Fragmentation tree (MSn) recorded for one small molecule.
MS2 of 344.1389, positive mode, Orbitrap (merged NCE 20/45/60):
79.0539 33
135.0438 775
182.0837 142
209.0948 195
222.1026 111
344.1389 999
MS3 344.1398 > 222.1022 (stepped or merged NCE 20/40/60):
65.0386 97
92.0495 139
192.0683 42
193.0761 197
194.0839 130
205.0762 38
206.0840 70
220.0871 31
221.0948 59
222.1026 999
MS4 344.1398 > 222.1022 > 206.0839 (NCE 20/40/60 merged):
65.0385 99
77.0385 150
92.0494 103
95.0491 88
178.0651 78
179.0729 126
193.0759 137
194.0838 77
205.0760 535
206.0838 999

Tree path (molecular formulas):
C21H18N3O2+ -(C7H6O2)-> C14H12N3+ -(H2N)-> C14H10N2+
1. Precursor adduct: [M+H]+
2. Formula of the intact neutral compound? C21H17N3O2
3. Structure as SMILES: c1cc(NCc2ccc3c(c2)OCO3)cc(-c2nc3ccccc3[nH]2)c1
